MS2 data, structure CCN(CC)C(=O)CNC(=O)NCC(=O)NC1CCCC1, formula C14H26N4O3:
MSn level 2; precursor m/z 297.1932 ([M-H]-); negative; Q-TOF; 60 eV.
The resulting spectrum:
intense [> 30 %]: m/z 141.1033
moderate [5–30 %]: m/z 139.0872	84.0824	82.0665	80.0501	73.0412
